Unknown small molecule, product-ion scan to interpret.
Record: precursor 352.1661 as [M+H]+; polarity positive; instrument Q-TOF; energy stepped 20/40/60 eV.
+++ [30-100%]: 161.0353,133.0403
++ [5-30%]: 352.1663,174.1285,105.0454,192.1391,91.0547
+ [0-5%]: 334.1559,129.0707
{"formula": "C20H21N3O3", "smiles": "O=C(c1ccc2[nH]c(=O)[nH]c2c1)N1CCCC1(CO)Cc1ccccc1", "name": "5-[2-benzyl-2-(hydroxymethyl)pyrrolidine-1-carbonyl]-2,3-dihydro-1H-1,3-benzodiazol-2-one"}
